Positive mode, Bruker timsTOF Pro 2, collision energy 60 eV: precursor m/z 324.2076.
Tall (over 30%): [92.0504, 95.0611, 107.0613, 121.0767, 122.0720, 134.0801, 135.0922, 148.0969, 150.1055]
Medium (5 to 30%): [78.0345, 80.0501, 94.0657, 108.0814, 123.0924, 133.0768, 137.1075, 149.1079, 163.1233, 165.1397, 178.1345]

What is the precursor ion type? [M+H]+
Which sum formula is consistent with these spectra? C20H25N3O
Which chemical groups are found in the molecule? secondary amine, aniline nitrogen, benzene ring, pyridine
Molecular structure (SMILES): CCN(CC)c1ccc(CNCC2=Cc3ccccc3OC2)cn1
Compound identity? 5-({[(2H-chromen-3-yl)methyl]amino}methyl)-N,N-diethylpyridin-2-amine
